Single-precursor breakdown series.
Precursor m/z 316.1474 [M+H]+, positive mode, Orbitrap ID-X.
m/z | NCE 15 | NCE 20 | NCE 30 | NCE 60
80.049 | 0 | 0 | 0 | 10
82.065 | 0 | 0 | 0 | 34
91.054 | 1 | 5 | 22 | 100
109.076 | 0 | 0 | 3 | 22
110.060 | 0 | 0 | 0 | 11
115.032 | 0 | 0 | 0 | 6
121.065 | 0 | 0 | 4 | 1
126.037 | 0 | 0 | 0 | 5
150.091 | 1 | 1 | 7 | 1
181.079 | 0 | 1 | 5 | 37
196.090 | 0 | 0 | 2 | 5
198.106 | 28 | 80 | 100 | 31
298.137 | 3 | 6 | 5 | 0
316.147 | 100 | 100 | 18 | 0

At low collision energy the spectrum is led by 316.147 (C17H22N3OS+); at high energy, 91.054 (C7H7+) takes over.
Fragment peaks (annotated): 198.106 C9H16N3S+, 181.079 C9H13N2S+, 110.060 C6H8NO+, 91.054 C7H7+, 82.065 C5H8N+. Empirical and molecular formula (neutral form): C17H21N3OS. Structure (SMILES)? CCc1nnc(C2CCN(C(=O)Cc3ccccc3)CC2)s1.
